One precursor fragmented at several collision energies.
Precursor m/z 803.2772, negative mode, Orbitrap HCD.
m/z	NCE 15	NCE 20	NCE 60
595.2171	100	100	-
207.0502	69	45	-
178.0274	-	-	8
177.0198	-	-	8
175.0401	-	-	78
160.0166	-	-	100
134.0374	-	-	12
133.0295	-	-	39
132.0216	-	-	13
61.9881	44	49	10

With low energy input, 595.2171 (C32H35O11-) is the prominent product ion; with high energy input, 160.0166 (C9H4O3-) is.
{"adduct": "[M+HCOO]-", "fragments": "595.2171 C32H35O11-; 175.0401 C10H7O3-; 160.0166 C9H4O3-; 134.0374 C8H6O2-; 133.0295 C8H5O2-; 132.0216 C8H4O2-", "formula": "C38H46O16", "smiles": "C1(Oc2ccc(C=CC(=O)OC3CC(OC(C)=O)C(OC(C)=O)C4C3CCC3C(=O)OC(c5ccoc5)CC34C)cc2OC)OC(CO)C(O)C(O)C1O"}
